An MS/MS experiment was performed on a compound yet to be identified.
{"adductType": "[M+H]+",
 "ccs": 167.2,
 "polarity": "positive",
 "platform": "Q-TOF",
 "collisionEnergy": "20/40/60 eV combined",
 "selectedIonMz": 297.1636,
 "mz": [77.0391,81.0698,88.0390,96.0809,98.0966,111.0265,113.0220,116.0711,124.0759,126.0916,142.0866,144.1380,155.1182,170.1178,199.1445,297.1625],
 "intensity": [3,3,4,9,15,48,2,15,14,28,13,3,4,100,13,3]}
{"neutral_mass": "296.1558", "precursor_ion": "C15H25N2O2S+", "fragments": "170.1178 C9H16NO2+, 126.0916 C7H12NO+, 111.0265 C6H7S+", "formula": "C15H24N2O2S", "smiles": "CCOCC1CCCN(C(=O)NCc2sccc2C)C1", "name": "3-(ethoxymethyl)-N-[(3-methylthiophen-2-yl)methyl]piperidine-1-carboxamide"}
